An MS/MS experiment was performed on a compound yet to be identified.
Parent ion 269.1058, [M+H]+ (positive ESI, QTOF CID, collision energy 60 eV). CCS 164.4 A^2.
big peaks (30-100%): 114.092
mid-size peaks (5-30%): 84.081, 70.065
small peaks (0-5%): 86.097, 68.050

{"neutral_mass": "268.0979", "fragments": "114.092 C6H12NO+, 86.097 C5H12N+, 84.081 C5H10N+, 70.065 C4H8N+", "formula": "C13H17ClN2O2", "rdbe": "6", "smiles": "CC(C(=O)Nc1cccc(Cl)c1)N1CCOCC1"}
